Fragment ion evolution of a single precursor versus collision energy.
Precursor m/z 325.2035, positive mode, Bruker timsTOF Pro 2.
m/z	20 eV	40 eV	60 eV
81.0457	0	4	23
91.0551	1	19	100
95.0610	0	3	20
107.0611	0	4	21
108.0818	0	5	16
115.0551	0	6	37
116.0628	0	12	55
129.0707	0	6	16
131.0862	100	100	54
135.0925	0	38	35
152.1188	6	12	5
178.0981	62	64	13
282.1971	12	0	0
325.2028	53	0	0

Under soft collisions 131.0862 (C10H11+) leads; under hard collisions 91.0551 (C7H7+) leads.
Adduct: [M+H]+
Formula: C19H24N4O
Smiles: O=C(NCc1ccc(C2CC2)cc1)N1CCC(c2c[nH]cn2)CC1
